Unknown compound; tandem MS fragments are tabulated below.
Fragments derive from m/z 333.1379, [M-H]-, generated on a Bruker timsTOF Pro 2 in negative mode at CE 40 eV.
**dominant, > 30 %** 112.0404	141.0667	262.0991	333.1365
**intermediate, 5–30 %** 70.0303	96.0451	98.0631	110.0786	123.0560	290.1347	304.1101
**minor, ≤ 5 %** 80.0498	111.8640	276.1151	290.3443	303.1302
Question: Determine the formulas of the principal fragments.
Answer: 262.0991 C15H17ClNO-, 141.0667 C6H9N2O2-, 112.0404 C5H6NO2-
Question: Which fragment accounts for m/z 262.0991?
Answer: C15H17ClNO-
Question: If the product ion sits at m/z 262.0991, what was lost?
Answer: C3H5NO
Question: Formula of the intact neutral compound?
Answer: C18H23ClN2O2
Question: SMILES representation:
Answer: O=C1CCC(C(=O)NC2CCCC(c3cccc(Cl)c3)C2)CN1
